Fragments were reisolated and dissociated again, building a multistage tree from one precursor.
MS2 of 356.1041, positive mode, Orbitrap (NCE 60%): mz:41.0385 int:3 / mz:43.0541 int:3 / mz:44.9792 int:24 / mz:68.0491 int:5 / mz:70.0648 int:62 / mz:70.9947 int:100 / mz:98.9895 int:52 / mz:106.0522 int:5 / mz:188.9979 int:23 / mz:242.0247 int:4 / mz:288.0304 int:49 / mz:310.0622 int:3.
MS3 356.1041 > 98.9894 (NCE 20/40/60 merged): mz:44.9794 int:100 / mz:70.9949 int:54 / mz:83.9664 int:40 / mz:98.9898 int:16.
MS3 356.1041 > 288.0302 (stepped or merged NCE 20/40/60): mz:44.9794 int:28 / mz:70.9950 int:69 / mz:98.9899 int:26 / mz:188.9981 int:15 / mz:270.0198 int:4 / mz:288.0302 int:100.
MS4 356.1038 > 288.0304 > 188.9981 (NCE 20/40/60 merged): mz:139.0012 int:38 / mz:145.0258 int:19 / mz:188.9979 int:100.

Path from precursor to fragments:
C16H17F3N3OS+ -(CH9FN2)-> C15H8F2NOS+
1. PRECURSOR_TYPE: [M+H]+
2. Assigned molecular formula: C16H16F3N3OS
3. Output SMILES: Cc1sc(-c2ccc(C(F)(F)F)cc2)nc1C(=O)N1CCC(N)C1
